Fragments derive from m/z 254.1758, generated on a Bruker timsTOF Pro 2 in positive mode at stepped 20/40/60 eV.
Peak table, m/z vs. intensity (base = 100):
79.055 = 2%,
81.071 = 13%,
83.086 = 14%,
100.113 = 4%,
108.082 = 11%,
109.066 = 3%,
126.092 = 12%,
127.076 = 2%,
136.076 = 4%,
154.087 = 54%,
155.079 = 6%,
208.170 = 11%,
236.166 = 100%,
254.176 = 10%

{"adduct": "[M+H]+", "formula": "C14H23NO3", "smiles": "O=C(O)C1CCCC(C(=O)NC2CCCCC2)C1"}
